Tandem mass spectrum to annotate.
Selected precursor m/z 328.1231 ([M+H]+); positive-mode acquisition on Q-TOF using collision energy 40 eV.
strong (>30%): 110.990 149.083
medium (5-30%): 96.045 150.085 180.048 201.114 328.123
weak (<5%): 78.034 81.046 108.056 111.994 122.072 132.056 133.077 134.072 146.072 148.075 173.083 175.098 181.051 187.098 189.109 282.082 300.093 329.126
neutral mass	327.1154
precursor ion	C16H18N5OS+
fragments	201.114 C11H13N4+, 180.048 C9H10NOS+, 149.083 C7H9N4+, 110.990 C5H3OS+, 96.045 C5H6NO+
formula	C16H17N5OS
rdbe	11
groups	amide; aniline nitrogen; pyrrolidine; thiophene; imidazole
smiles	O=C(c1cccs1)N1CCC(Nc2ccc3nc(C)cn3n2)C1
name	N-{2-methylimidazo[1,2-b]pyridazin-6-yl}-1-(thiophene-2-carbonyl)pyrrolidin-3-amine
